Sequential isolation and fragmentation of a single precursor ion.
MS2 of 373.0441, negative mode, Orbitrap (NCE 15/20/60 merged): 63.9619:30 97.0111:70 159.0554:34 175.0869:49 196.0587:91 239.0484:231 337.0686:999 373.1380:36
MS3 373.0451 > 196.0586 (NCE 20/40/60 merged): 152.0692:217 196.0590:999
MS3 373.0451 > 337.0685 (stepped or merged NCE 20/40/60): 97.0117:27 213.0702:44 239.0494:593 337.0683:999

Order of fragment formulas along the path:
C15H18ClN2O3S2- -(ClH)-> C15H17N2O3S2-
1. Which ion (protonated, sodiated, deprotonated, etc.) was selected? [M+Cl]-
2. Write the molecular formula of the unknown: C15H18N2O3S2
3. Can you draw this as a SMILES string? CC(C)NS(=O)(=O)c1ccc(NC(=O)Cc2cccs2)cc1
